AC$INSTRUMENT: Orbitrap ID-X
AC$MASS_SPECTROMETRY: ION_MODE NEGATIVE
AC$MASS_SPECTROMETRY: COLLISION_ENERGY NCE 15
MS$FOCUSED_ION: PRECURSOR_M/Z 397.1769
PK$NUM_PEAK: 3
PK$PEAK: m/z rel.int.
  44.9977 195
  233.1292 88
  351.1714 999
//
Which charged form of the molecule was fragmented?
[M+HCOO]-
MolecularFormula:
C21H24N2O3
Report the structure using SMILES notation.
CC(NC(=O)C1CCCN1C(=O)Cc1ccccc1)c1cccc(O)c1
